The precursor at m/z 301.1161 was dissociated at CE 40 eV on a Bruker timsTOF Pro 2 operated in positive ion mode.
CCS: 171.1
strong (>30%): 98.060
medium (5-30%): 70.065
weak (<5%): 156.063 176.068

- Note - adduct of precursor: [M+H]+
- How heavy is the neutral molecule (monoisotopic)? 300.1086
- Possible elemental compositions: C14H15F3N2O2 (+0.9 ppm), C11H25ClN2OS2 (-2.9 ppm), C13H20ClF3O2 (-5.2 ppm); 43 CHNOPSFCl formulas within 10 ppm
- Formula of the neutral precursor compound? C14H15F3N2O2
- Annotation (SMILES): Cc1c(NC(=O)C2CCCC(=O)N2)cccc1C(F)(F)F
